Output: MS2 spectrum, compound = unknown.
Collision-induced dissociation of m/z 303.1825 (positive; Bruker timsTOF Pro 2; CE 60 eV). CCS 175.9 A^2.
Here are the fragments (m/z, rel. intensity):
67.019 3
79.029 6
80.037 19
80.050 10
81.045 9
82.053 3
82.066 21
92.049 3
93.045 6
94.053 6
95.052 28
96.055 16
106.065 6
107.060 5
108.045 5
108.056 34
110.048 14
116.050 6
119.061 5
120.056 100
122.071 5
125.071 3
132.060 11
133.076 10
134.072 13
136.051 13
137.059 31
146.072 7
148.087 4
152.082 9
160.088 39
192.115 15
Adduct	[M+H]+
Precursor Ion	C16H23N4O2+
Fragments	192.115 C10H14N3O+; 160.088 C9H10N3+; 137.059 C8H9O2+; 120.056 C6H6N3+; 108.056 C5H6N3+; 96.055 C4H6N3+; 82.066 C5H8N+; 80.037 C4H4N2+
Formula	C16H22N4O2
Groups	amide, methoxy, aniline nitrogen, pyrrolidine, pyrimidine
Smiles	COC1CC(CNC(=O)C=C2CCC2)N(c2ccncn2)C1
